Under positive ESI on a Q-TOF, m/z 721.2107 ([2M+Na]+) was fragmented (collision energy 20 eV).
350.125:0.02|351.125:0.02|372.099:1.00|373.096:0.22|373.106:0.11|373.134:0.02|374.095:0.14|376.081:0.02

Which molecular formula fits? C16H19N3O4S.
